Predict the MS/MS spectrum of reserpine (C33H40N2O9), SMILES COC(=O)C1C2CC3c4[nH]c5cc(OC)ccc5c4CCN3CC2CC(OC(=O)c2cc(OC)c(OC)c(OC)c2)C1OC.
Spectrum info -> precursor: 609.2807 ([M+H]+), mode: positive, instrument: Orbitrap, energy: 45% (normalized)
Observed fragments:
160.076:4[C10H10NO+] 174.092:76[C11H12NO+] 192.102:9[C11H14NO2+] 195.066:100[C10H11O4+] 236.129:12[C13H18NO3+] 365.187:9[C22H25N2O3+] 397.213:9[C23H29N2O4+] 448.197:5[C23H30NO8+]
